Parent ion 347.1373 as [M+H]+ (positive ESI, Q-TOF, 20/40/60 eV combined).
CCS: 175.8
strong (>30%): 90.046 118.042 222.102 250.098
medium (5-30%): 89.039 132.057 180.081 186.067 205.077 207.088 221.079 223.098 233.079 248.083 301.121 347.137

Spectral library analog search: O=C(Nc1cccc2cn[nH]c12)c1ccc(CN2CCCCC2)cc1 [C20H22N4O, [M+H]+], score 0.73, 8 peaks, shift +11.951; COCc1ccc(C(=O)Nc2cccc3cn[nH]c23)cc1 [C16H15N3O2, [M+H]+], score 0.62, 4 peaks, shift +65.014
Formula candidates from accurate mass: C16H19ClN6O (-2.5 ppm), C17H14N8O (+2.8 ppm), C8H21Cl2FN10 (-3.3 ppm); 75 CHNOPSFCl formulas within 10 ppm
Formula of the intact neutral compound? C17H14N8O
Annotate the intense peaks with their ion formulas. 180.081 C13H10N+; 90.046 C7H6+; 89.039 C7H5+
Calc. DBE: 15
Which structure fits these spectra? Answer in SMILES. c1(-n2cnnn2)cccc(NC(=O)c2ccc(Cn3cncn3)cc2)c1
Identity: N-[3-(1H-1,2,3,4-tetrazol-1-yl)phenyl]-4-[(1H-1,2,4-triazol-1-yl)methyl]benzamide
